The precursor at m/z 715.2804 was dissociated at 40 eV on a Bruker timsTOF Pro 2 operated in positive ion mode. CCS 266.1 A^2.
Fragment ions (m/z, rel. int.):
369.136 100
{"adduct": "[2M+Na]+", "formula": "C17H22N4O2S"}
